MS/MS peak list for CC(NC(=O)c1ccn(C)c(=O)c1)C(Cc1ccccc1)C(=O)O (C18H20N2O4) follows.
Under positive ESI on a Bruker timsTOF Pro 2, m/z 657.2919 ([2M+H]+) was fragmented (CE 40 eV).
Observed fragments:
mz,intensity
136.040,2
153.067,5
159.081,13
179.082,7
311.140,4
329.150,100
